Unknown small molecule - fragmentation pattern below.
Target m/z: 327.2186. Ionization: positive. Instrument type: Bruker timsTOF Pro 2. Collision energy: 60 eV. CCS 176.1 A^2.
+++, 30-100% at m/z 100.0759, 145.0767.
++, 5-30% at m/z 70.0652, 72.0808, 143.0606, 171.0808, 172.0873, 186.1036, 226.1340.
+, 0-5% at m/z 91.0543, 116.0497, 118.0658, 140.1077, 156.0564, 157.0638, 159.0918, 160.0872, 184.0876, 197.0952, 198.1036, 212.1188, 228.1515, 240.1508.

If [M+H]+ is correct, the neutral compound is 327.2186 - 1.0073 = 326.2113 Da.
Considering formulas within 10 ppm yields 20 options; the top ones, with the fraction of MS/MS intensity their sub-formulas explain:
C19H26N4O +2.0 ppm, 100%
C9H24F2N10O +3.3 ppm, 72%
C12H23FN10 +6.8 ppm, 81%
C19H26N4O accounts for the largest share of fragment intensity and is selected (+2.0 ppm, RDBE 9).
Fragment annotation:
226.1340 C14H16N3+, loss of C5H11NO
186.1036 C11H12N3+, loss of C8H15NO
172.0873 C10H10N3+, loss of C9H17NO
145.0767 C9H9N2+, loss of C10H18N2O
143.0606 C9H7N2+, loss of C10H20N2O
100.0759 C5H10NO+, loss of C14H17N3; methylene-morpholinium
70.0652 C4H8N+, loss of C15H19N3O
What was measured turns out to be Cc1cccc2c(N3CCCC(CN4CCOCC4)C3)ncnc12, i.e. C19H26N4O.
